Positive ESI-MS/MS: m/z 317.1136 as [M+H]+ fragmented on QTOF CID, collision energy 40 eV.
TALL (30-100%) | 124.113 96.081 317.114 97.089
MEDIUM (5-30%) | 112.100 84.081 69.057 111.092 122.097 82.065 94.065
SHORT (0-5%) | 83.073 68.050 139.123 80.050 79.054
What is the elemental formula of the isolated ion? C14H19F2N2O2S+. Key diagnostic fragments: 84.081 = tetrahydropyridinium (piperidine type). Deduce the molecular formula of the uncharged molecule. C14H18F2N2O2S. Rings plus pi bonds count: 6. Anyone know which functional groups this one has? tertiary amine, sulfonamide, benzene ring, piperidine, pyrrolidine, aryl fluoride. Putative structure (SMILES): c1c(F)cc(F)cc1S(=O)(=O)NC1CCN2CCCCC12.
